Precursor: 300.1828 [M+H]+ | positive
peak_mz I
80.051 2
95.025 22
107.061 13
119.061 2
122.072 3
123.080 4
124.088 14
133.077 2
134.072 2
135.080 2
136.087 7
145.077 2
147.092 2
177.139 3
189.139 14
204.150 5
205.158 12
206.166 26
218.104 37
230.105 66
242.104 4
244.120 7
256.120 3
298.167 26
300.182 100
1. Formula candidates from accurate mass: C8H23ClFN9 (+2.1 ppm), C16H21N5O (+3.1 ppm), C11H21F4N5 (+7.4 ppm); 15 CHNOPSFCl formulas within 10 ppm
2. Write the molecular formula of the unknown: C16H21N5O
3. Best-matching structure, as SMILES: O=C(NCc1ccnc(N2CCCCCC2)c1)c1cn[nH]c1
4. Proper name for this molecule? N-{[2-(azepan-1-yl)pyridin-4-yl]methyl}-1H-pyrazole-4-carboxamide
5. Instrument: Bruker timsTOF Pro 2
6. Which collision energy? 40 eV
7. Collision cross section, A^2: 176.2
